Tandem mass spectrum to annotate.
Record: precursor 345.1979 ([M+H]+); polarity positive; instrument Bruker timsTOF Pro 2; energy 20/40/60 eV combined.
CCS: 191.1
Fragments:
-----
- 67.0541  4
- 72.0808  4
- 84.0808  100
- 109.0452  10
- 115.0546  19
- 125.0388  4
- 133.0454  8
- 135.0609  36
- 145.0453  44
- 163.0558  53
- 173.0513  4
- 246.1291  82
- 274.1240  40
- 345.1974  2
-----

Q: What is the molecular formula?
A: C20H25FN2O2
Q: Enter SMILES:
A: C1(NC(=O)C2CC2c2cccc(F)c2)(C(=O)NCC2CC2)CCCC1
